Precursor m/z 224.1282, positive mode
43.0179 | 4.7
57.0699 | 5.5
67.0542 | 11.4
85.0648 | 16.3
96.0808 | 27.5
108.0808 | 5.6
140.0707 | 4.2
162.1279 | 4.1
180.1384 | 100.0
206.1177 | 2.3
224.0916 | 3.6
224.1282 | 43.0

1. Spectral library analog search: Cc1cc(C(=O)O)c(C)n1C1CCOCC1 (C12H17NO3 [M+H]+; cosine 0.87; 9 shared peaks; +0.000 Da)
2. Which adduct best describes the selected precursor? [M+H]+
3. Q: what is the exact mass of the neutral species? 223.1208
4. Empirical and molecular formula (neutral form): C12H17NO3
5. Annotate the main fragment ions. 180.1384 C11H18NO+; 96.0808 C6H10N+; 85.0648 C5H9O+
6. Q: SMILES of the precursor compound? Cc1cc(C(=O)O)c(C)n1C1CCCOC1
7. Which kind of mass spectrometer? Orbitrap ID-X
8. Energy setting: NCE 20
